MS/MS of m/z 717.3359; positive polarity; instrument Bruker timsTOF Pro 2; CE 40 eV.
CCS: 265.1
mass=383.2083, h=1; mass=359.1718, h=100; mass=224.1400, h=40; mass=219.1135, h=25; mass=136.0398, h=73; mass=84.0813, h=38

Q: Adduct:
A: [2M+H]+
Q: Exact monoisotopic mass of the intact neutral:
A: 358.1641
Q: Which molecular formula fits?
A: C18H22N4O4
Q: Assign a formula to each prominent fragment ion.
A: 359.1718 C18H23N4O4+; 224.1400 C11H18N3O2+; 219.1135 C12H15N2O2+; 136.0398 C7H6NO2+; 84.0813 C5H10N+
Q: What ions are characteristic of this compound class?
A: 84.0813 = tetrahydropyridinium (piperidine type)
Q: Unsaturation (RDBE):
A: 10
Q: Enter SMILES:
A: Cc1nc(O)ccc1C(=O)N1CCCCC1c1nnc(C2CCCO2)o1
